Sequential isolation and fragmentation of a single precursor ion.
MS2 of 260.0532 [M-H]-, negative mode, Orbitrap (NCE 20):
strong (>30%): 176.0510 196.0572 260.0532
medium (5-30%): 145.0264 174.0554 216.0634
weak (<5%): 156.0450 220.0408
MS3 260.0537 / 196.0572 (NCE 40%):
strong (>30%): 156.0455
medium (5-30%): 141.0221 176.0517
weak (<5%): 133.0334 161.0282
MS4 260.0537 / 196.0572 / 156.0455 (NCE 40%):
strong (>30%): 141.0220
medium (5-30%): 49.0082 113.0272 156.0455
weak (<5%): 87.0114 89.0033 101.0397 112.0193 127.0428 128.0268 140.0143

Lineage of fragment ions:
C11H9F3NO3-, minus CHFO2 gives C10H8F2NO-, minus F2H2 gives C10H6NO-
Formula	C11H10F3NO3
Smiles	CN(CC(=O)O)C(=O)c1cccc(C(F)(F)F)c1
